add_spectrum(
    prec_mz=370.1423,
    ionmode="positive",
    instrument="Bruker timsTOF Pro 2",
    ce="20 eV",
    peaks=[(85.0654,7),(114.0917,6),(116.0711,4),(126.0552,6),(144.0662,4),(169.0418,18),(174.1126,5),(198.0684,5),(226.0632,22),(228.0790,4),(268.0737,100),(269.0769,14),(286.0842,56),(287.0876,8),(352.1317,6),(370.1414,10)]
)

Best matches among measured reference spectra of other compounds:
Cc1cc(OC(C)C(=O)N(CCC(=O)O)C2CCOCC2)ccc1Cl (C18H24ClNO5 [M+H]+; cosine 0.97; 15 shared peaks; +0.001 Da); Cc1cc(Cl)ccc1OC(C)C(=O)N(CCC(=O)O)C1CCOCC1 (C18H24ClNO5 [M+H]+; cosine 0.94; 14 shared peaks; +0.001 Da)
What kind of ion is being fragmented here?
[M+H]+
Neutral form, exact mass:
369.1343
Candidate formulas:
C9H17F6N7O2 (+0.6 ppm), C18H24ClNO5 (+2.0 ppm), C10H21FN7O5P (+6.6 ppm); 86 CHNOPSFCl formulas within 10 ppm
Based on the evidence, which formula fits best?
C18H24ClNO5
What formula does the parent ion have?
C18H25ClNO5+
SMILES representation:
O=C(O)CCN(C(=O)C(C)Oc1cc(C)ccc1Cl)C1CCOCC1
